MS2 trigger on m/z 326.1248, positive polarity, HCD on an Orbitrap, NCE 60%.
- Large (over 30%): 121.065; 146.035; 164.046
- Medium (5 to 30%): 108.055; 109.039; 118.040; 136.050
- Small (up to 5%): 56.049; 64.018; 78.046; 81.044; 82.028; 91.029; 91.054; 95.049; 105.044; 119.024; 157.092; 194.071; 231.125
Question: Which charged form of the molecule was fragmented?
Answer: [M+H]+
Question: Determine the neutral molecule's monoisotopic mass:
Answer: 325.1175
Question: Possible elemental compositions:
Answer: C16H15N5O3 (+0.1 ppm), C15H23Cl2F2N (-0.1 ppm), C13H22ClF2N3S (-4.9 ppm); 24 CHNOPSFCl formulas within 5 ppm
Question: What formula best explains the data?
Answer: C16H15N5O3
Question: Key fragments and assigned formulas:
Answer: 146.035 C7H4N3O+, 121.065 C8H9O+, 118.040 C6H4N3+
Question: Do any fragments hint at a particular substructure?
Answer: 121.065 = methoxybenzyl, 91.054 = benzyl/tropylium
Question: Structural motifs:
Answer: amide, methoxy, benzene ring, pyrazole, pyrimidine
Question: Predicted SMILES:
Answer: COc1ccc(CNC(=O)c2ccnc3c(C(N)=O)cnn23)cc1
